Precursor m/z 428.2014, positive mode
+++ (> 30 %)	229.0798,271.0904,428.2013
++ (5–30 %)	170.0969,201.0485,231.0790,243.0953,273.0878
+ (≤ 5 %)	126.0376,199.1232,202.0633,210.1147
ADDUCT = [M+H]+
CANDIDATE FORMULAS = C23H29N3O3S (+2.7 ppm), C16H29F3N5O3P (-4.4 ppm), C20H30ClF4NO2 (+9.4 ppm); 121 CHNOPSFCl formulas within 10 ppm
FORMULA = C23H29N3O3S
FRAGMENTS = 271.0904 C15H15N2OS+, 243.0953 C14H15N2S+, 229.0798 C13H13N2S+, 201.0485 C11H9N2S+, 126.0376 C6H8NS+
GROUPS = ester; amide; thioether; benzene ring; piperidine; imidazole
SMILES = CCOC(=O)C1CCN(C(=O)CSc2nc3c(n2-c2ccccc2)CCCC3)CC1
INSTRUMENT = Bruker timsTOF Pro 2
COLLISION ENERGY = stepped 20/40/60 eV
CCS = 208.8
